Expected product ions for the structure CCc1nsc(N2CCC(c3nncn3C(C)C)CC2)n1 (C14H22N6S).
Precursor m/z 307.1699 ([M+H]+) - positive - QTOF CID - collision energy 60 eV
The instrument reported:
m/z 80.051=39;82.066=21;96.057=25;108.057=65;114.038=41;120.057=21;121.064=22;122.072=20;135.067=20;136.088=100;149.083=43;150.091=53.
